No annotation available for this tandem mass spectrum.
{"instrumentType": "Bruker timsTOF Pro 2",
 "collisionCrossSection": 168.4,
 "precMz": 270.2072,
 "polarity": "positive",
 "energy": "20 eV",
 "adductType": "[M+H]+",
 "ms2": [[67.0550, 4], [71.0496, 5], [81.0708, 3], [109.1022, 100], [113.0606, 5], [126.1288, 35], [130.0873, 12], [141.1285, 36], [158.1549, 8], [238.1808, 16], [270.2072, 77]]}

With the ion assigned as [M+H]+, the free molecule has mass 270.2072 - 1.0073 = 269.1999.
Mass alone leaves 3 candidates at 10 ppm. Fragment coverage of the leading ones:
C15H27NO3 +3.1 ppm, 100%
C13H24FN5 -6.1 ppm, 63%
C8H24FN7O2 +8.8 ppm, 7%
A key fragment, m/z 141.1285, matches C9H17O+ derived from C15H27NO3 and has no counterpart in C13H24FN5.
Preferred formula C15H27NO3 -- +3.1 ppm, RDBE 3, strongest fragment support.
Reading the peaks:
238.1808 C14H24NO2+, loss of methanol (CH4O)
158.1549 C9H20NO+, loss of C6H8O2
141.1285 C9H17O+, loss of C6H11NO2
130.0873 C6H12NO2+, loss of C9H16O
126.1288 C8H16N+, loss of C7H12O3
113.0606 C6H9O2+, loss of C9H19NO
109.1022 C8H13+, loss of C7H15NO3
71.0496 C4H7O+, loss of C11H21NO2
67.0550 C5H7+, loss of C10H21NO3
These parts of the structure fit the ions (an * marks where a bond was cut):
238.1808 *C1C(C)(C)C(NC(=O)CC2CCCO2)C1(C)C
158.1549 *NC1C(C)(C)C(OC)C1(C)C
141.1285 *C1C(C)(C)C(OC)C1(C)C
130.0873 *NC(=O)CC1CCCO1
Best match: N-(3-methoxy-2,2,4,4-tetramethylcyclobutyl)-2-(oxolan-2-yl)acetamide (C15H27NO3), SMILES C1(C)(C)C(NC(=O)CC2CCCO2)C(C)(C)C1OC
Isomeric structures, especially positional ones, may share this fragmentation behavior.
